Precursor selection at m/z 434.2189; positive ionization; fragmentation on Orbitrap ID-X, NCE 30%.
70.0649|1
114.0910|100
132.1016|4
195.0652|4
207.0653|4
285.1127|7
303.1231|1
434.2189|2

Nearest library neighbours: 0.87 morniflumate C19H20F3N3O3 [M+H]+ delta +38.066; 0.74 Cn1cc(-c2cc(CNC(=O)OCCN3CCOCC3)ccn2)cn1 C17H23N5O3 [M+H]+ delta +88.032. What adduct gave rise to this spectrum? [M+H]+. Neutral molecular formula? C23H31NO7. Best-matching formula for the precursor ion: C23H32NO7+. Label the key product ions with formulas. 285.1127 C17H17O4+, 195.0652 C10H11O4+, 114.0910 C6H12NO+. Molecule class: Isobenzofuranones. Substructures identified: ester; lactone; phenol; methoxy; tertiary amine; benzene ring; morpholine. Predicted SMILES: COc1c(C)c2c(c(O)c1CC=C(C)CCC(=O)OCCN1CCOCC1)C(=O)OC2. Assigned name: mycophenolate mofetil.
